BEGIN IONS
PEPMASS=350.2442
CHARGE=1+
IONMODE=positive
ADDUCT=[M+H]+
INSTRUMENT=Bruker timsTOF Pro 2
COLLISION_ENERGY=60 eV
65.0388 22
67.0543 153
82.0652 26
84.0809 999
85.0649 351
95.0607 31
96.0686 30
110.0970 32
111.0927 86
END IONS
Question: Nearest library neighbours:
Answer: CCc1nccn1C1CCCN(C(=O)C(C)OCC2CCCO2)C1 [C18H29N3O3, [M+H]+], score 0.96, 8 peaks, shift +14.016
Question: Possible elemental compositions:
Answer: C19H31N3O3 (+1.1 ppm), C14H32ClN7O (+3.5 ppm), C12H28FN9O2 (+5.5 ppm), C15H27N9O (+8.8 ppm); 16 CHNOPSFCl formulas within 10 ppm
Question: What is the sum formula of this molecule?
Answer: C19H31N3O3
Question: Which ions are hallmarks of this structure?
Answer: 84.0809 = tetrahydropyridinium (piperidine type)
Question: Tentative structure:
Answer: CC(OCC1CCCO1)C(=O)N1CCCC(n2ccnc2C(C)C)C1
